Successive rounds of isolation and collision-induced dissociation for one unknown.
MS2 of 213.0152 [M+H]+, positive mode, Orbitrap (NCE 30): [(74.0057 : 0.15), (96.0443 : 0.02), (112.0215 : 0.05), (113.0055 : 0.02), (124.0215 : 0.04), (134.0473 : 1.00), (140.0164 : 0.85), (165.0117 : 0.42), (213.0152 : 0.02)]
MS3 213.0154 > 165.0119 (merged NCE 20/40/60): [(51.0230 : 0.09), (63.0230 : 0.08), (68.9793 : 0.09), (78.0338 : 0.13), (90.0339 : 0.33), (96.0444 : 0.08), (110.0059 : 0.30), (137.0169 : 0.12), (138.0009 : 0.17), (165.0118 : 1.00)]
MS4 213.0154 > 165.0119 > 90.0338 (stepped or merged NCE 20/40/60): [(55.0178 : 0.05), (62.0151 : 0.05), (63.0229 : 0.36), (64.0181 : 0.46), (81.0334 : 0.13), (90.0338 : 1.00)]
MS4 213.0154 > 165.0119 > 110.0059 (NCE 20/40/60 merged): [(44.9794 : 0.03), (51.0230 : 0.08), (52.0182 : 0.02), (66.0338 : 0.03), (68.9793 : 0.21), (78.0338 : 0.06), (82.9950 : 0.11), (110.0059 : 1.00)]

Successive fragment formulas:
C8H9N2OS2+ -(CH4S)-> C7H5N2OS+ -(CHNOS)-> C6H4N+
C8H9N2OS2+ -(CH4S)-> C7H5N2OS+ -(C2HNO)-> C5H4NS+
- Formula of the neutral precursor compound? C8H8N2OS2
- Assigned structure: CSC1=N[S+]([O-])c2ccccc2N1
